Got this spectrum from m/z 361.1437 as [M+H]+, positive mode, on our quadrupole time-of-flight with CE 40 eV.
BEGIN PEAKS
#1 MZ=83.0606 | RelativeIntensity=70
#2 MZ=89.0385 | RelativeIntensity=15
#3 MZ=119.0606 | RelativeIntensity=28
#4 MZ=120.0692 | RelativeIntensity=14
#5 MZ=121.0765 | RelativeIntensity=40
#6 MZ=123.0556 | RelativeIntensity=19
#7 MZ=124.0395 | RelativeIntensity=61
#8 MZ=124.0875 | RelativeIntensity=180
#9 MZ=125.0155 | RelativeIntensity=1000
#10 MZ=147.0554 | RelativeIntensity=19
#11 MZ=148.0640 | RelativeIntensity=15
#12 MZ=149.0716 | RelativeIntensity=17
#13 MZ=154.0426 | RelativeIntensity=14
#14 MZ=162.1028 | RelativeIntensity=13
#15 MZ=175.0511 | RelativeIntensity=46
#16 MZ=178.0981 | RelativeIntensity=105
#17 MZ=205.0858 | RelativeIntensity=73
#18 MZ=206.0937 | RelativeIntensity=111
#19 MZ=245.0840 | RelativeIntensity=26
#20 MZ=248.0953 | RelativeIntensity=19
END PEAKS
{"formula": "C18H21ClN4O2", "smiles": "CN(Cc1ccc(Cl)cc1)C(=O)C1CC(=O)N(C)C1c1nccn1C"}
